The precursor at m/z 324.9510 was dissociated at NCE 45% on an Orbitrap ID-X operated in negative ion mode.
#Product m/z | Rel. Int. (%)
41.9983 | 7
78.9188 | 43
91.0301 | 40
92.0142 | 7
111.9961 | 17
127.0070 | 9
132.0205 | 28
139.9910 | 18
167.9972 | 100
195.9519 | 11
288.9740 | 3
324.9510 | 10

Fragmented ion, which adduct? [M-H]-
What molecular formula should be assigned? C11H8BrClN4O
What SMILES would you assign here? O=C(NNc1cccc(Cl)n1)c1cncc(Br)c1
